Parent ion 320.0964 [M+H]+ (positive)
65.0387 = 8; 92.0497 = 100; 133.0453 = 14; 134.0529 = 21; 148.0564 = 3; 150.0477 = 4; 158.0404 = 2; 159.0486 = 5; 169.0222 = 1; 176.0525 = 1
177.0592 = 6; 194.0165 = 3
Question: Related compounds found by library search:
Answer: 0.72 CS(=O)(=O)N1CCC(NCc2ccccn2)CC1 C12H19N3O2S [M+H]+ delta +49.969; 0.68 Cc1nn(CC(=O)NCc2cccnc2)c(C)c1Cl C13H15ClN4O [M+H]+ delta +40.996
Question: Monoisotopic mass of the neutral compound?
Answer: 319.0888
Question: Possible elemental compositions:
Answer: C16H15ClFN3O (+1.1 ppm), C16H17NO4S (+4.1 ppm), C7H16F3N7S2 (+9.6 ppm); 55 CHNOPSFCl formulas within 10 ppm
Question: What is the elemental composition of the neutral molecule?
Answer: C16H15ClFN3O
Question: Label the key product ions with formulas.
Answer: 159.0486 C10H6FN+; 148.0564 C9H7FN+; 134.0529 C9H7F+; 133.0453 C9H6F+; 92.0497 C6H6N+
Question: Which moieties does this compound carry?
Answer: urea, benzene ring, pyridine, aryl fluoride, aryl chloride
Question: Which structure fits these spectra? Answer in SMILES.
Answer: c1(CNC(=O)N2CCc3c(Cl)cc(F)cc3C2)ccccn1
Question: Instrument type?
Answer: Bruker timsTOF Pro 2
Question: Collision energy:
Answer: 60 eV
Question: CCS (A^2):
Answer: 174.4
